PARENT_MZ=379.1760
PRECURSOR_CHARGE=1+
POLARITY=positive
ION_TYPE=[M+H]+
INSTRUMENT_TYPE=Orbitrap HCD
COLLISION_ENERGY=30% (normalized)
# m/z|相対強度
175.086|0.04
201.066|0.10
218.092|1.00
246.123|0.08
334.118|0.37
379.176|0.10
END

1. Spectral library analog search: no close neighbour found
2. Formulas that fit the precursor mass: C21H30O2S2 (0.0 ppm), C17H26F3N2O2P (+0.9 ppm), C21H22N4O3 (-1.2 ppm), C20H26O7 (+2.3 ppm), C10H27FN6O6S (-2.5 ppm); 42 CHNOPSFCl formulas within 5 ppm
3. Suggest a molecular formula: C21H22N4O3
4. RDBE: 13
5. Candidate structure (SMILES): c1(C2C(C(N)=O)=C(C)Nc3c(C)cnc(OCC)c32)ccc(C#N)cc1OC
6. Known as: Finerenone
